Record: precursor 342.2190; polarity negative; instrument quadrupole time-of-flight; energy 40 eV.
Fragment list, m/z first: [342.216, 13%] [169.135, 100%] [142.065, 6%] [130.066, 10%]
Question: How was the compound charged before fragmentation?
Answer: [M-H]-
Question: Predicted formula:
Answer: C20H29N3O2
Question: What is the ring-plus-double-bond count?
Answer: 8
Question: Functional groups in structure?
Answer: amide, tertiary amine, benzene ring
Question: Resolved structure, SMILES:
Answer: CC(=O)Nc1cccc2c1CCN(C(=O)C(C)N1CCCCCC1)C2
Question: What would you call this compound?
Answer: N-{2-[2-(azepan-1-yl)propanoyl]-1,2,3,4-tetrahydroisoquinolin-5-yl}acetamide
